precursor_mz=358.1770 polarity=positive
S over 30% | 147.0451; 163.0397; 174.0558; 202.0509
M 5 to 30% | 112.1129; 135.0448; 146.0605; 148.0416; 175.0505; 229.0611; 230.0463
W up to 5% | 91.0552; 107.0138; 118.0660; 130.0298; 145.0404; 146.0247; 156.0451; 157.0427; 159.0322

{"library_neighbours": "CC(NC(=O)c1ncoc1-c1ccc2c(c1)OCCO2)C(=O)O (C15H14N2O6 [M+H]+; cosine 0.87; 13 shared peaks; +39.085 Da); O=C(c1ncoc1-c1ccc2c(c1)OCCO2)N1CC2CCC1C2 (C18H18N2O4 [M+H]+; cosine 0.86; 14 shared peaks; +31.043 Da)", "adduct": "[M+H]+", "formula": "C19H23N3O4", "fragments": "230.0463 C12H8NO4+, 202.0509 C11H8NO3+, 175.0505 C9H7N2O2+, 174.0558 C10H8NO2+, 148.0416 C8H6NO2+", "groups": "amide; tertiary amine; benzene ring", "smiles": "CN(C)C1CCCC1NC(=O)c1ncoc1-c1ccc2c(c1)OCCO2", "instrument": "Bruker timsTOF Pro 2", "collision_energy": "60 eV", "ccs": "188.2"}
